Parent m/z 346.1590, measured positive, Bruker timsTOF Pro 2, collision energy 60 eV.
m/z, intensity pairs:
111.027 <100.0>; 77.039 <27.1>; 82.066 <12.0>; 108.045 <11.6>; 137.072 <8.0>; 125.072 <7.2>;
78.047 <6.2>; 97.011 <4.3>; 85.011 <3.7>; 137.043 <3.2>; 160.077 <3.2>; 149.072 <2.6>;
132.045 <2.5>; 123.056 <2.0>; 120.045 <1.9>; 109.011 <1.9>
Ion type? [M+H]+
Neutral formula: C18H23N3O2S
For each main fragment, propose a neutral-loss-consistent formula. 137.072 C7H9N2O+; 125.072 C6H9N2O+; 111.027 C6H7S+; 108.045 C6H6NO+; 97.011 C5H5S+; 82.066 C5H8N+; 78.047 C6H6+; 77.039 C6H5+
What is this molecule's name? N-{[4-({1-[2-(thiophen-2-yl)ethyl]pyrrolidin-3-yl}oxy)pyridin-2-yl]methyl}acetamide
Report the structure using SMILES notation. c1cc(OC2CCN(CCc3cccs3)C2)cc(CNC(C)=O)n1
